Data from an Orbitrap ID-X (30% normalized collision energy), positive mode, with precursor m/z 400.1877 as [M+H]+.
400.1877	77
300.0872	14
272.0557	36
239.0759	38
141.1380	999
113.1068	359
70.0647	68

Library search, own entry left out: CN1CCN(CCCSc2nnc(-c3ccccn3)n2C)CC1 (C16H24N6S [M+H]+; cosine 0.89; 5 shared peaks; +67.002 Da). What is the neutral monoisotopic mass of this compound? 399.1803. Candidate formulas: C22H29N3S2 (+0.3 ppm), C17H32F2NO3PS (-1.1 ppm), C11H23F6N7O2 (-3.3 ppm), C21H25F4NO2 (-4.3 ppm), C17H29F3NO4P (+4.5 ppm); 44 CHNOPSFCl formulas within 5 ppm. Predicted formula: C22H29N3S2. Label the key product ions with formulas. 272.0557 C15H14NS2+, 239.0759 C15H13NS+, 141.1380 C8H17N2+, 113.1068 C6H13N2+, 70.0647 C4H8N+. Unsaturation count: 10. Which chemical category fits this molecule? Phenothiazines. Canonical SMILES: C1CN(C)CCN1CCCN1c2ccccc2Sc2ccc(SCC)cc21. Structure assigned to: thiethylperazine.
